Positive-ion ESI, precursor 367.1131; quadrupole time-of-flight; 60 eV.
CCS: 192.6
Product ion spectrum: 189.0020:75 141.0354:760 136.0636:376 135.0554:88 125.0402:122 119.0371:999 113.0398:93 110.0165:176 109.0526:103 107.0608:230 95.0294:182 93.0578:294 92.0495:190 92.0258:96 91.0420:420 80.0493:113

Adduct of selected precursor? [M+H]+. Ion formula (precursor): C17H20FN2O4S+. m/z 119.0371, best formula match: C7H5NO+. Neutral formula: C17H19FN2O4S. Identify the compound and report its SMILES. COc1ccc(S(=O)(=O)Nc2ccc(C(=O)NC(C)C)cc2)c(F)c1.
